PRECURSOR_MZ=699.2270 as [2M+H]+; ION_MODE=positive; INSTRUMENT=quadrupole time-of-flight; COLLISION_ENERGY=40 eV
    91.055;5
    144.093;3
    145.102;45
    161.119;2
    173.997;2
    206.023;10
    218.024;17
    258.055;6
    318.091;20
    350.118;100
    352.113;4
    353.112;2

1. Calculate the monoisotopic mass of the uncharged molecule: 349.1096
2. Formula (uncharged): C16H19N3O4S
3. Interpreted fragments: 145.102 C11H13+, 144.093 C11H12+, 91.055 C7H7+
4. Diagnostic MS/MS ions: 91.055 = benzyl/tropylium
5. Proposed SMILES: COC(=O)c1cc(S(=O)(=O)N2CCCC(c3ccccc3)C2)[nH]n1
